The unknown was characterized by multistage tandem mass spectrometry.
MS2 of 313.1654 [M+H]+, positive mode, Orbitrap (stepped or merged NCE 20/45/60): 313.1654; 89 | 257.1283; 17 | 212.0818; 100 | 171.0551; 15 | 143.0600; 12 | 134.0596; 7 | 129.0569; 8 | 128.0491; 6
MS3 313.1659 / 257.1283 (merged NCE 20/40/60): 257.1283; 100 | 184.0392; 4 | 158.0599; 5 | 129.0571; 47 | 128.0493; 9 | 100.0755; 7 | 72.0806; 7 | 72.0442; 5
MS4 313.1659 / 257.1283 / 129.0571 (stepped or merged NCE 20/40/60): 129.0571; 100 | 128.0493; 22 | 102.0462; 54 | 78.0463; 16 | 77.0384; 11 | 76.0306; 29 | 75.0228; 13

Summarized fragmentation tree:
C17H21N4O2+, minus C2H4N2 gives C15H17N2O2+, minus C6H10NO2 gives C9H7N+
What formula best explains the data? C17H20N4O2. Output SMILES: C(C(=O)N(CC)CC)n1ccc2ccc(-c3nnc(C)o3)cc21.
